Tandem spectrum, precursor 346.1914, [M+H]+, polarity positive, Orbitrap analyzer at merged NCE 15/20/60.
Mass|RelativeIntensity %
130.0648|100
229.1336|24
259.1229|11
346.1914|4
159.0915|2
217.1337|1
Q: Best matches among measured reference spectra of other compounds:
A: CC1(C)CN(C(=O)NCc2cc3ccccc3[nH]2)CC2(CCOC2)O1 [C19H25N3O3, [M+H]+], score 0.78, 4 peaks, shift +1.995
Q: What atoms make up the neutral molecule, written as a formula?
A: C22H23N3O
Q: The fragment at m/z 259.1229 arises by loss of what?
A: C4H9NO
Q: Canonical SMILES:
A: CCCC(=O)N(Cc1cccc2[nH]ccc12)Cc1cccc2[nH]ccc12
